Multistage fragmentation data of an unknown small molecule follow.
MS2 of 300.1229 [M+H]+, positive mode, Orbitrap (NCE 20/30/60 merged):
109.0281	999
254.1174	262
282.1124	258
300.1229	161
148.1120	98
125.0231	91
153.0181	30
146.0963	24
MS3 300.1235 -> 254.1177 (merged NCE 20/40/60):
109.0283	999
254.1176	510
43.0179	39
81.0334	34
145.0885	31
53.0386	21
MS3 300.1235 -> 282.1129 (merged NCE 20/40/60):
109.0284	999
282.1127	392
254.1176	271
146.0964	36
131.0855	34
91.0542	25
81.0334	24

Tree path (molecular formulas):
C17H18NO4+ -(CH2O2)-> C16H16NO2+
C17H18NO4+ -(H2O)-> C17H16NO3+
{"formula": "C17H17NO4", "smiles": "O=C(O)Cc1occc1C(=O)N1CCc2ccccc2CC1"}
